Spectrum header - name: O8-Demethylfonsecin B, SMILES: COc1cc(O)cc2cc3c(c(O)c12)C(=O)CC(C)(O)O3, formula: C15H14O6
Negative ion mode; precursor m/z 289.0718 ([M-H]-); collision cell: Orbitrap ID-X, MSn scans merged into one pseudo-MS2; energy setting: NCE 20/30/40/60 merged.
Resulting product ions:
mz	rel_int	Annotation
205.050	999	C11H9O4-
190.027	959	C10H6O4-
161.024	257	C9H5O3-
289.070	214	C15H13O6-
117.035	84
162.032	82	C9H6O3-
274.047	49	C14H10O6-
106.042	39
122.037	34
231.029	33	C12H7O5-
160.017	32	C9H4O3-
216.006	28	C11H4O5-
